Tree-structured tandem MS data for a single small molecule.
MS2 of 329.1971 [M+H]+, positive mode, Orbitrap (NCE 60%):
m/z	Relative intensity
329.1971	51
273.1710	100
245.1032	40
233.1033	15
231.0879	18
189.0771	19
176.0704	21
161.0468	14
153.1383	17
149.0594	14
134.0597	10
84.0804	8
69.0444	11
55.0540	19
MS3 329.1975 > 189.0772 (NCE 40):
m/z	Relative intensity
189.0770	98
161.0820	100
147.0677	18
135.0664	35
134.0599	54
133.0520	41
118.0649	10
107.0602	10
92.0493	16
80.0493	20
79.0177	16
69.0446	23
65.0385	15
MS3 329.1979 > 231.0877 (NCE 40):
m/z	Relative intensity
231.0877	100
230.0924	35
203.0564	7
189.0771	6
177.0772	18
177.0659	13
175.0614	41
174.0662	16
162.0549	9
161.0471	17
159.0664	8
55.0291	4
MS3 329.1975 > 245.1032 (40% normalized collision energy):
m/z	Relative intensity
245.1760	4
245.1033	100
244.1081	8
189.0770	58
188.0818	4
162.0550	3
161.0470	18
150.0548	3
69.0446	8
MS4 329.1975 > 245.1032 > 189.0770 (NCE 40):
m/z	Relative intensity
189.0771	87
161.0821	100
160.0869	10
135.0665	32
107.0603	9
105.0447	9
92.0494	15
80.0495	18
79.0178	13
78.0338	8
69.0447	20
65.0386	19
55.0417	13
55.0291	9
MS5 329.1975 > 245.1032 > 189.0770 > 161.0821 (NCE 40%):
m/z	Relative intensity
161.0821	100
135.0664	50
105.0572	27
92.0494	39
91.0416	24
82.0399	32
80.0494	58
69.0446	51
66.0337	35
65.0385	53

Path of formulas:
C18H25N4O2+ -(C9H16O)-> C9H9N4O+
C18H25N4O2+ -(C7H14)-> C11H11N4O2+
C18H25N4O2+ -(C6H12)-> C12H13N4O2+ -(C3H4O)-> C9H9N4O+ -(CO)-> C8H9N4+
1. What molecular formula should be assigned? C18H24N4O2
2. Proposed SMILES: CC1CCN(c2nnc(-c3ccc4c(c3)OCCO4)n2C)CC1C
